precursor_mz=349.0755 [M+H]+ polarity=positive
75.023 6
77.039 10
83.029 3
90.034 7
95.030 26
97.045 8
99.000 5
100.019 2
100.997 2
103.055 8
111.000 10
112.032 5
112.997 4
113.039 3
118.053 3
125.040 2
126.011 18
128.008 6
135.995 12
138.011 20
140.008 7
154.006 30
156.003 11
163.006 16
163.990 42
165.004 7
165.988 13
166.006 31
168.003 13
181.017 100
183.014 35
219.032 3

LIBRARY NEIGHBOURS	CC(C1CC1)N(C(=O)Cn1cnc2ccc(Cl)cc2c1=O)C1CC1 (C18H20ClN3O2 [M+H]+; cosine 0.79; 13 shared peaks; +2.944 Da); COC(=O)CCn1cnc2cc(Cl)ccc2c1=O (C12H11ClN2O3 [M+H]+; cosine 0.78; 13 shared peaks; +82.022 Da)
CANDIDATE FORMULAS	C10H14ClFN8OS (-0.5 ppm), C17H14ClFN2O3 (+1.5 ppm), C16H11F3N4S (+7.4 ppm), C13H10ClFN8O (+9.2 ppm); 114 CHNOPSFCl formulas within 10 ppm
FORMULA	C17H14ClFN2O3
PRECURSOR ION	C17H15ClFN2O3+
FRAGMENTS	163.990 C8H3ClNO+; 103.055 C8H7+; 97.045 C6H6F+; 95.030 C6H4F+; 77.039 C6H5+
DIAGNOSTIC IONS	77.039 = phenyl
SMILES	c1nc2cc(Cl)ccc2c(=O)n1CC(O)COc1ccc(F)cc1
INSTRUMENT	Bruker timsTOF Pro 2
COLLISION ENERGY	60 eV
CCS	175.4
